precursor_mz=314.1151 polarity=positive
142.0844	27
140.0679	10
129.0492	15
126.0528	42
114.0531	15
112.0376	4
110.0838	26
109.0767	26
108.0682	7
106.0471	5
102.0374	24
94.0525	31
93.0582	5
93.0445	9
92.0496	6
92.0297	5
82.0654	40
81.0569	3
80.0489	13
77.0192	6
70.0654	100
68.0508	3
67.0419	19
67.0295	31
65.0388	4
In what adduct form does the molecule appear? [M+H]+. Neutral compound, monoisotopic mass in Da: 313.1072. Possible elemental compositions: C11H18F3N3O2S (+2.0 ppm), C10H16N7O3P (+8.3 ppm), C10H24N3O2PS2 (+9.8 ppm); 44 CHNOPSFCl formulas within 10 ppm. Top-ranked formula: C11H18F3N3O2S. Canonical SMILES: c1(S(=O)(=O)N(CC)CCC(F)(F)F)c[nH]c(C(C)C)n1. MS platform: Bruker timsTOF Pro 2. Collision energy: 60 eV. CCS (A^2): 162.3.
